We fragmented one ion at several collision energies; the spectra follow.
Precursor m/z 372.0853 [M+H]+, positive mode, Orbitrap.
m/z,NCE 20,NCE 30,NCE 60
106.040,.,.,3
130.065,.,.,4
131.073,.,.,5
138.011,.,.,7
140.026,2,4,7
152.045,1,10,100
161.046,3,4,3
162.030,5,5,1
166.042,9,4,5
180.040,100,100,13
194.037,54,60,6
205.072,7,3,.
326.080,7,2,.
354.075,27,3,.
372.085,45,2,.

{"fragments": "354.075 C17H13ClN5O2+; 194.037 C10H9ClNO+", "formula": "C17H14ClN5O3", "smiles": "O=C(NC1CCN(c2cccc(Cl)c2)C1=O)c1ccc2[nH]c(=O)[nH]c2n1", "name": "N-[1-(3-chlorophenyl)-2-oxopyrrolidin-3-yl]-2-oxo-1H,2H,3H-imidazo[4,5-b]pyridine-5-carboxamide"}
